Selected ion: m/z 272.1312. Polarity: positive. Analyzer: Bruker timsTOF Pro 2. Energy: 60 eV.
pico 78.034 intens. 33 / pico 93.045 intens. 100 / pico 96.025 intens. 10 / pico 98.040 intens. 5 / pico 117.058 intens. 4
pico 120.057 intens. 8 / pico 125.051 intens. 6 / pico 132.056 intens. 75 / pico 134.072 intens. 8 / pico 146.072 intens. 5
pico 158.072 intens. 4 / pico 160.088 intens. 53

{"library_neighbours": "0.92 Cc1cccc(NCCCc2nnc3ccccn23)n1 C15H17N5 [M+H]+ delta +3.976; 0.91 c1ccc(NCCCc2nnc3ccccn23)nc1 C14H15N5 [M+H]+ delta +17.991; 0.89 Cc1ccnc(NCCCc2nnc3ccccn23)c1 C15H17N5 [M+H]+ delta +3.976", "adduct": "[M+H]+", "candidate_formulas": "C14H14FN5 (+2.2 ppm), C13H18FNO4 (+7.1 ppm), C10H23Cl2N3O (+7.8 ppm); 17 CHNOPSFCl formulas within 10 ppm", "formula": "C14H14FN5", "smiles": "Fc1cccnc1NCCCc1nnc2ccccn12", "name": "3-fluoro-N-(3-{[1,2,4]triazolo[4,3-a]pyridin-3-yl}propyl)pyridin-2-amine"}
